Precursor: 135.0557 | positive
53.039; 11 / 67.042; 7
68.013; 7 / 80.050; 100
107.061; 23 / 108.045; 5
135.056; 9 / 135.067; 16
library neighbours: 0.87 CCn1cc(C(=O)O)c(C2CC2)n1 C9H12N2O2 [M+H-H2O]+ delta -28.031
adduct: [M+H-H2O]+
neutral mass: 152.0586
candidate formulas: C7H8N2O2 (+2.7 ppm), C4H9FN2O3 (-4.8 ppm)
formula: C7H8N2O2
neutral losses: CO (carbon monoxide) to 107.061
rdbe: 5
groups: carboxylic acid; pyrazole
smiles: O=C(O)c1cn[nH]c1C1CC1
instrument: Orbitrap ID-X
collision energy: 30% (normalized)
